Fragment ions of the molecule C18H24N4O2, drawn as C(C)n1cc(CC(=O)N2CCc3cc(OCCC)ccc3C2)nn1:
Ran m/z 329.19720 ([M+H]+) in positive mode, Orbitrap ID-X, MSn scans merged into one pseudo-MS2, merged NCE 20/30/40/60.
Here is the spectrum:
192.13817 100 C12H18NO+
105.06980 85 C8H9+
176.07065 77 C10H10NO2+
133.06466 74 C9H9O+
130.06504 73 C9H8N+
121.06464 59 C8H9O+
158.05993 38 C10H8NO+
103.05415 37 C8H7+
95.04909 23
77.03851 21 C6H5+
51.02292 20
79.05416 17 C6H7+
329.19685 17 C18H25N4O2+
148.07562 15 C9H10NO+
218.11768 14 C13H16NO2+
91.05415 11 C7H7+
